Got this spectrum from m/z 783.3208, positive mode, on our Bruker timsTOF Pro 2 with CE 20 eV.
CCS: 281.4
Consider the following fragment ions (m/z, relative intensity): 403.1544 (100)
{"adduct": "[2M+Na]+", "neutral_mass": "380.1649", "formula": "C21H21FN4O2", "fragments": "403.1544 C21H21FN4NaO2+"}
